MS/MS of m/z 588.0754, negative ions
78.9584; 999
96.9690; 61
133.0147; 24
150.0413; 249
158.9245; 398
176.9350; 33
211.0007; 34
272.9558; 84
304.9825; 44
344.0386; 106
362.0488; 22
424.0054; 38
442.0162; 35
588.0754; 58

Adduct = [M-H]-
Formula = C16H25N5O15P2
Fragments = 211.0007 C5H8O7P-; 176.9350 H3O7P2-; 158.9245 HO6P2-; 96.9690 H2O4P-; 78.9584 O3P-
Class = Nucleosides, nucleotides, and analogues > Purine nucleotides
Np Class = Carbohydrates > Nucleosides
Groups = alcohol; phosphate; imidazole; pyrimidine
Smiles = CC1OC(OP(=O)(O)OP(=O)(O)OCC2OC(n3cnc4c(=O)nc(N)[nH]c43)C(O)C2O)C(O)C(O)C1O
Name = GDP-L-fucose
Instrument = Orbitrap ID-X
Collision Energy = stepped or merged NCE 20/45/60
